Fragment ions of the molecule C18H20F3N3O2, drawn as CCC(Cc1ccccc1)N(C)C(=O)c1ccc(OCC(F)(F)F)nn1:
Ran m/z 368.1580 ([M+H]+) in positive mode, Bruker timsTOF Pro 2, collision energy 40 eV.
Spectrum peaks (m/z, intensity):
+++ [>30%]:
218.055 / 91.055 / 205.023
++ [5-30%]:
177.027 / 236.065 / 223.034
+ [<5%]:
195.039
Ion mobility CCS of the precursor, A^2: 177.8
